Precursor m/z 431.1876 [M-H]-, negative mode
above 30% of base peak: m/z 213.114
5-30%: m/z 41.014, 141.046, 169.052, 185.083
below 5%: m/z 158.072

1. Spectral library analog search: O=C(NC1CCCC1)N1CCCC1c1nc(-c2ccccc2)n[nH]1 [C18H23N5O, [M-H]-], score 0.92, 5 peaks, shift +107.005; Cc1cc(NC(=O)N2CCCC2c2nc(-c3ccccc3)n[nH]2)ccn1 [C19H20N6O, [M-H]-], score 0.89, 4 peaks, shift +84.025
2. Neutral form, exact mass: 432.1944
3. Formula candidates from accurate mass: C15H31F2N4O6P (-0.1 ppm), C20H28N6O3S (+1.2 ppm), C16H33FN2O8S (+1.6 ppm), C17H32ClF3N4OS (+2.6 ppm), C19H38ClFO3S2 (+3.2 ppm); 78 CHNOPSFCl formulas within 5 ppm
4. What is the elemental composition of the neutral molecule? C20H28N6O3S
5. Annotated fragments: 213.114 C12H13N4-; 169.052 C9H5N4-; 41.014 CHN2-
6. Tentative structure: S(=O)(=O)(CC)N1CCC(NC(=O)N2CCCC2c2nc(-c3ccccc3)n[nH]2)CC1
7. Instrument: Orbitrap ID-X, MSn scans merged into one pseudo-MS2
8. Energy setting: NCE 20/30/40/60 merged
